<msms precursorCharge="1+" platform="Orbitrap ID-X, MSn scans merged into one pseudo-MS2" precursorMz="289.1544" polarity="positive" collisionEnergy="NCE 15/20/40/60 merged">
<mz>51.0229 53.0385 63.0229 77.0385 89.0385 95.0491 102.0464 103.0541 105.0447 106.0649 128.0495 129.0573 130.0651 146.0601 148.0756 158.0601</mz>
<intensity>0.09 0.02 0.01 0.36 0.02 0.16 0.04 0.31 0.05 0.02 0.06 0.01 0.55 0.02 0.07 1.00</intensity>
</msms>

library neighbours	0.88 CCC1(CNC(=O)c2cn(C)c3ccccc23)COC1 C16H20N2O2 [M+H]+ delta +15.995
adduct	[M+H]+
formula	C16H20N2O3
fragments	158.0601 C10H8NO+, 130.0651 C9H8N+, 128.0495 C9H6N+, 95.0491 C6H7O+, 77.0385 C6H5+, 51.0229 C4H3+
smiles	CC(C)CC(NC(=O)c1ccc2ccn(C)c2c1)C(=O)O
